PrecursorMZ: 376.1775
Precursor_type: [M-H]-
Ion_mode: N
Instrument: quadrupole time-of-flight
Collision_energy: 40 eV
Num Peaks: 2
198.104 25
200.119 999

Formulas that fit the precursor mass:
C21H23N5O2 (-1.1 ppm), C20H27NO6 (+2.5 ppm), C17H31NO6S (-6.4 ppm), C10H29Cl2N9O2 (+7.0 ppm); 58 CHNOPSFCl formulas within 10 ppm
Deduce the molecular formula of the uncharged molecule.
C21H23N5O2
Calculate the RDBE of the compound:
13
Connectivity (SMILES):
c1cc(C(N)=O)ccc1CNC(=O)N1CCC(c2nc3ccccc3[nH]2)CC1
